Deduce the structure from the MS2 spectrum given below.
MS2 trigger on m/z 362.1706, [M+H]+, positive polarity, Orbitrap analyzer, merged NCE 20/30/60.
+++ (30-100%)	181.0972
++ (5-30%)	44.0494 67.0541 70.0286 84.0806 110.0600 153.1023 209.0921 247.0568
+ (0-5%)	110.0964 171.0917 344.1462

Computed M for [M+H]+: 362.1706 - 1.0073 = 361.1633
31 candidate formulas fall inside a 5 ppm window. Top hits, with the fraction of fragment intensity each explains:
C13H24ClN7O3 +1.1 ppm, 94%
C18H23N3O5 -1.2 ppm, 95%
C12H24N7O4P +1.6 ppm, 94%
C11H20FN9O4 +3.0 ppm, 94%
On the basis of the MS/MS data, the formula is C18H23N3O5 (-1.2 ppm; 9 rings and double bonds).
Given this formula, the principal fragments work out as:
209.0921 C10H13N2O3+, loss of C8H11NO2
181.0972 C9H13N2O2+, loss of C9H11NO3
153.1023 C8H13N2O+, loss of C10H11NO4
84.0806 C5H10N+, loss of C13H14N2O5
44.0494 C2H6N+, loss of C16H18N2O5
Annotated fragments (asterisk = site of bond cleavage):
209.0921 *C(=O)C(C)N1C(=O)NC2(CCCC2)C1=O
181.0972 *C(C)N1C(=O)NC2(CCCC2)C1=O
84.0806 *NC1(*)CCCC1
Answer: C18H23N3O5, COc1ccc(NC(=O)C(C)N2C(=O)NC3(CCCC3)C2=O)cc1OC
